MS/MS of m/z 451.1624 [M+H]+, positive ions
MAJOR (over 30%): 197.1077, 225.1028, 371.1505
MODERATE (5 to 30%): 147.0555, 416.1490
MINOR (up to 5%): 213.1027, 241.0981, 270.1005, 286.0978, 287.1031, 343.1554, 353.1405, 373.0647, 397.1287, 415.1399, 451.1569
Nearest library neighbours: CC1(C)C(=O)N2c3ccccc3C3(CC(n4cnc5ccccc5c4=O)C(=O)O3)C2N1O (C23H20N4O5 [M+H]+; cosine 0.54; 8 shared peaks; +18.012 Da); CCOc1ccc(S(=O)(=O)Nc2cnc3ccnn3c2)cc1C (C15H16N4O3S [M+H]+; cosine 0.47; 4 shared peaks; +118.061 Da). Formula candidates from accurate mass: C23H22N4O6 (+2.6 ppm), C11H29Cl2N10O3P (+2.8 ppm), C12H26F3N8O3PS (+2.9 ppm), C15H32ClFN4O4S2 (+3.0 ppm), C23H23ClN6O2 (-4.4 ppm); 130 CHNOPSFCl formulas within 5 ppm. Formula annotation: C23H22N4O6. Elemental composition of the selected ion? C23H23N4O6+. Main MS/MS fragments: 416.1490 C23H20N4O4+, 371.1505 C22H19N4O2+, 343.1554 C21H19N4O+, 287.1031 C15H15N2O4+, 225.1028 C14H13N2O+, 213.1027 C13H13N2O+, 197.1077 C13H13N2+, 147.0555 C8H7N2O+. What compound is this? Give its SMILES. CC1(C)C(=O)N2c3ccccc3C(O)(CC(C(=O)O)n3cnc4ccccc4c3=O)C2N1O. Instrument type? Orbitrap ID-X. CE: NCE 15%.
